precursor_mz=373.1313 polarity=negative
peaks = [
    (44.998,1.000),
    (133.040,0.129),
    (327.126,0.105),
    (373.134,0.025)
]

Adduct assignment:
[M+HCOO]-
What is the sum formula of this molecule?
C17H17FN4O2
What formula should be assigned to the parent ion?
C18H18FN4O4-
Interpreted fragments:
327.126 C17H16FN4O2-; 133.040 C7H5N2O-
From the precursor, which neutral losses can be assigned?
CH2O2 (formic acid from the adduct) to 327.126
Rings/DBs:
11
Assigned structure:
O=C(NCCn1cc(-c2ccco2)cn1)NCc1ccc(F)cc1
Instrument:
Orbitrap ID-X
Collision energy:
NCE 15/20/60 merged
